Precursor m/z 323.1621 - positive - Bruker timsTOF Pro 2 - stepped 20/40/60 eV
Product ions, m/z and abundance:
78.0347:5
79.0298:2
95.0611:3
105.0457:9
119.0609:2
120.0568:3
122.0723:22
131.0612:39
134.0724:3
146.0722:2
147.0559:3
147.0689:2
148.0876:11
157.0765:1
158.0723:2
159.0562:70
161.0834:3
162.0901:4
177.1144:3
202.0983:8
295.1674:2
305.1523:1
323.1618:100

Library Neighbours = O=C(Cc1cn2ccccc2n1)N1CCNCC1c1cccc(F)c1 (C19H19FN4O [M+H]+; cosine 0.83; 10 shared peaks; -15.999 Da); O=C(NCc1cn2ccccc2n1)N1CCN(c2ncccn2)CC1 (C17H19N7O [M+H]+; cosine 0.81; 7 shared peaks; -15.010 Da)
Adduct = [M+H]+
Formula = C17H18N6O
Rdbe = 12
Smiles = O=c1cc(CN2CCN(c3cnccn3)CC2)nc2ccccn12
Name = 2-{[4-(pyrazin-2-yl)piperazin-1-yl]methyl}-4H-pyrido[1,2-a]pyrimidin-4-one
